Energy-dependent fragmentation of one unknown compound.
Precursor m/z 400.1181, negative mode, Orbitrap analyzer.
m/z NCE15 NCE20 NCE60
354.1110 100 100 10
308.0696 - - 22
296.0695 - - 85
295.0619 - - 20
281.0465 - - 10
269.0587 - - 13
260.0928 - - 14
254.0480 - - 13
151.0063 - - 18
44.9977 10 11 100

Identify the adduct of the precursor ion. [M+HCOO]-. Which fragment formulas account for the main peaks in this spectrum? 354.1110 C18H17ClN5O-; 308.0696 C16H11ClN5-; 296.0695 C15H11ClN5-. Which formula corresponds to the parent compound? C18H18ClN5O. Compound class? Aniline and substituted anilines. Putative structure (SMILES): OCCCNc1cc(-c2ccnc(Nc3cccc(Cl)c3)n2)ccn1.
